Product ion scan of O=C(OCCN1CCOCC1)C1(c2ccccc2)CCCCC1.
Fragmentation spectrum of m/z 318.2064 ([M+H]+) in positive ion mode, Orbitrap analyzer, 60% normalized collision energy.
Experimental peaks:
67.0541=25; 70.0650=64; 73.0283=56; 81.0697=153; 84.0807=24; 91.0540=999; 105.0335=38; 114.0914=198; 117.0699=48; 149.0600=62; 159.1172=72
